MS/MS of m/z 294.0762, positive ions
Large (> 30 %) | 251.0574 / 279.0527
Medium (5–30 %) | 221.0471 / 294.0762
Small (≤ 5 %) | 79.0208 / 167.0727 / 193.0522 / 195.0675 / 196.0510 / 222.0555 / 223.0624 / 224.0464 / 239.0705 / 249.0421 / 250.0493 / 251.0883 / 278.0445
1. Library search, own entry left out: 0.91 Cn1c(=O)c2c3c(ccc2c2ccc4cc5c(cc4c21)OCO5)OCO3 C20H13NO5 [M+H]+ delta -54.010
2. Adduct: [M+H]+
3. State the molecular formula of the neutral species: C17H11NO4
4. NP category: Alkaloids; Tyrosine alkaloids; Aporphine alkaloids
5. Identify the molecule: Aristololactam
6. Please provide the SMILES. COc1cccc2c1cc1c3c(cc4c(c32)OCO4)C(=O)N1
7. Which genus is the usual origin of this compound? Aristolochia
8. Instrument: Orbitrap ID-X
9. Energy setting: NCE 60
